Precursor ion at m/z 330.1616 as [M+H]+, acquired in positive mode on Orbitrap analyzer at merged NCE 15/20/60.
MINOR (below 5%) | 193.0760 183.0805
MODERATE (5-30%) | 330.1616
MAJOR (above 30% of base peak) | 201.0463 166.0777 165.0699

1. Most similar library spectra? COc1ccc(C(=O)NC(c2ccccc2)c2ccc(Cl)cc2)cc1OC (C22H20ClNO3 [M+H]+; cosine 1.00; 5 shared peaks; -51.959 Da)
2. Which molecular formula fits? C20H24ClNO
3. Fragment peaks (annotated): 201.0463 C13H10Cl+; 166.0777 C13H10+; 165.0699 C13H9+
4. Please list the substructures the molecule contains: tertiary amine; benzene ring; piperidine; aryl chloride
5. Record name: cloperastine
6. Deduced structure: Clc1ccc(C(OCCN2CCCCC2)c2ccccc2)cc1
